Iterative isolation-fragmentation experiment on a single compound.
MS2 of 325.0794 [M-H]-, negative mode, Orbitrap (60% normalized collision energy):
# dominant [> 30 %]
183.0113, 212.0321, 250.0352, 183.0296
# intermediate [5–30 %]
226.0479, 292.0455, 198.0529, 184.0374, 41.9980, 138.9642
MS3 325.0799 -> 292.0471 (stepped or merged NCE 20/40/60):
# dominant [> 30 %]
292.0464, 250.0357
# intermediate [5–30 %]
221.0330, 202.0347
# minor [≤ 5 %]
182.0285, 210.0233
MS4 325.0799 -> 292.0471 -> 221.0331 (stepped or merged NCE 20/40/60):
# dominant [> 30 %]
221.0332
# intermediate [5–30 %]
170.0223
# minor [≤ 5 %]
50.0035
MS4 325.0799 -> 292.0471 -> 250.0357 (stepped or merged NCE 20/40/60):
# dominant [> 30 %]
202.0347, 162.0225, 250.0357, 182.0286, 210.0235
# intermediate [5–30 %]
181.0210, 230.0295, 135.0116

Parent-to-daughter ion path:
C15H12F3N2O3- -(CH5O)-> C14H7F3N2O2- -(C3H3O2)-> C11H4F3N2-
C15H12F3N2O3- -(CH5O)-> C14H7F3N2O2- -(C2H2O)-> C12H5F3N2O-
- Neutral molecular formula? C15H13F3N2O3
- Tentative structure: CC1(O)CN(C(=O)c2cc3ccc(C(F)(F)F)cc3[nH]c2=O)C1
